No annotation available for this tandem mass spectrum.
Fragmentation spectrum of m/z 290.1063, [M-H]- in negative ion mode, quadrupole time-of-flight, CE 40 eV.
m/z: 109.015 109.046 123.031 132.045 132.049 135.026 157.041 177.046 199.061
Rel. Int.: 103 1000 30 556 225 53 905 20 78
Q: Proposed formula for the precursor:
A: C13H13FN5O2-
Q: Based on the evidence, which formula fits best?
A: C13H14FN5O2
Q: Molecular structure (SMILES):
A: C(=O)(Cn1cnc(NC(=O)Cc2ccccc2F)n1)NC
Q: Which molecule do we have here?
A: 2-{3-[2-(2-fluorophenyl)acetamido]-1H-1,2,4-triazol-1-yl}-N-methylacetamide
